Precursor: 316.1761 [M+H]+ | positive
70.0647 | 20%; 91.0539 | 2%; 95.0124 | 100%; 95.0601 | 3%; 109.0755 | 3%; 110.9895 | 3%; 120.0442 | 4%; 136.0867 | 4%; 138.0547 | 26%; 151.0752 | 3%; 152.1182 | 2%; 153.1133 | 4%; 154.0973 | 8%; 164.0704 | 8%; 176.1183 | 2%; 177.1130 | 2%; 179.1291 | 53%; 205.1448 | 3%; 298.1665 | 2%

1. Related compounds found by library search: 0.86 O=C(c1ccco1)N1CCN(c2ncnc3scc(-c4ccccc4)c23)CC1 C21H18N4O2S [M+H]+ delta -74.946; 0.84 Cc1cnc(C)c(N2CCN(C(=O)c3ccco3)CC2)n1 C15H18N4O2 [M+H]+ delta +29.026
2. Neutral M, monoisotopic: 315.1695
3. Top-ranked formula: C16H21N5O2
4. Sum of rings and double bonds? 9
5. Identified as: 2-[4-(furan-2-carbonyl)piperazin-1-yl]-N,N,6-trimethylpyrimidin-4-amine
6. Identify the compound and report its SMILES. Cc1cc(N(C)C)nc(N2CCN(C(=O)c3ccco3)CC2)n1
7. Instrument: Orbitrap ID-X
8. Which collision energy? NCE 60
